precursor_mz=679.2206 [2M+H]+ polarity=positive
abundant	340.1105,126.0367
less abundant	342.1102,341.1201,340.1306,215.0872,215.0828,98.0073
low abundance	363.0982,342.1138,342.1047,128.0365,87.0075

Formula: C15H21N3O2S2
Fragments: 126.0367 C6H8NS+
Groups: aniline nitrogen; sulfonamide; benzene ring; thiazole
Smiles: CC(C)(NS(=O)(=O)c1ccc(C)c(N(C)C)c1)c1nccs1
Instrument: Bruker timsTOF Pro 2
Collision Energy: stepped 20/40/60 eV
Ccs: 255.3
